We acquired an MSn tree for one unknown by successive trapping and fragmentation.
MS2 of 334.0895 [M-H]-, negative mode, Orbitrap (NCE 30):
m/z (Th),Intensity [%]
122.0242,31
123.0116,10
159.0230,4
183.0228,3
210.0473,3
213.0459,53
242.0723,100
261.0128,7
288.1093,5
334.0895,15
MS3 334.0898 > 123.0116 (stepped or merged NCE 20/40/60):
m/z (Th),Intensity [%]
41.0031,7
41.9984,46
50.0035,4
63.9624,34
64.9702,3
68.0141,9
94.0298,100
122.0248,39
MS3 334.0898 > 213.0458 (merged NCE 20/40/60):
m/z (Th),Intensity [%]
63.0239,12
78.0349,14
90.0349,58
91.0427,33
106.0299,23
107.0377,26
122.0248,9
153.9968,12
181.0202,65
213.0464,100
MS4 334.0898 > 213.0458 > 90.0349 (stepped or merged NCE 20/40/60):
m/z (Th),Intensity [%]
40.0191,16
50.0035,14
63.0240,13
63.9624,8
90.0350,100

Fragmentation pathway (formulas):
C12H20N3O4S2- -(C9H13N3OS)-> C3H7O3S-
C12H20N3O4S2- -(C3H9N2OS)-> C9H11NO3S- -(C3H7O3S)-> C6H4N-
- What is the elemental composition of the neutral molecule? C12H21N3O4S2
- Best-matching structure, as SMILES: CN=S(=O)(c1ccc(NS(=O)(=O)CCOC)cc1)N(C)C
